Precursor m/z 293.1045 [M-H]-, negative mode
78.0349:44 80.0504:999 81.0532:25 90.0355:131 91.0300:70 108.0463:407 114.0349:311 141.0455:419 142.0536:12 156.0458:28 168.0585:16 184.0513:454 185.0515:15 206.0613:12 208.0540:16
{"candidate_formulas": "C16H14N4O2 (+0.3 ppm), C10H19ClF4N2O (-1.5 ppm), C8H18F4N4OS (-6.7 ppm); 34 CHNOPSFCl formulas within 10 ppm", "formula": "C16H14N4O2", "smiles": "c1(-c2cccc(NC(=O)c3ccn(C)c(=O)c3)c2)ccn[nH]1", "instrument": "Bruker timsTOF Pro 2", "collision_energy": "60 eV", "ccs": "173.6"}
